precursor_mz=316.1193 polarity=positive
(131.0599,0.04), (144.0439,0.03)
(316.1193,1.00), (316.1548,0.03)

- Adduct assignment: [M+H]+
- Formula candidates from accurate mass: C18H13N5O (0.0 ppm), C10H15ClFN9 (-0.9 ppm), C11H19F2NO7 (-3.0 ppm); 22 CHNOPSFCl formulas within 5 ppm
- What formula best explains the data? C18H13N5O
- Fragment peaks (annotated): 131.0599 C8H7N2+
- Loss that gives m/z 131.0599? C10H7N3O
- Structural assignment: c1cc(-c2nc(Cn3cnc4ccccc43)no2)c2[nH]ccc2c1
- MS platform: Orbitrap ID-X
- CE: 20% (normalized)
